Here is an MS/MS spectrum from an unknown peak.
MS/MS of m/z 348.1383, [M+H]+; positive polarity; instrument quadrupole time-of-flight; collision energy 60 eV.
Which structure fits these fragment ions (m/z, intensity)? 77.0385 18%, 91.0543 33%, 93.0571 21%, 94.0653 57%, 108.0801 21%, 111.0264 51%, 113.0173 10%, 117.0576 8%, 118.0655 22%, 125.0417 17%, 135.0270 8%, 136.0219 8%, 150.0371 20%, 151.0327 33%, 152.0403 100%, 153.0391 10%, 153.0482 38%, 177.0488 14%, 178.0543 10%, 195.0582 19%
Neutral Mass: 347.1304
Precursor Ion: C17H22N3O3S+
Fragments: 153.0482 C7H9N2S+; 152.0403 C7H8N2S+; 94.0653 C6H8N+
Formula: C17H21N3O3S
Rdbe: 9
Groups: amide, furan, thiazole
Smiles: Cc1cc(-c2csc(NC(=O)C(C)NC(=O)C3CCC3)n2)c(C)o1
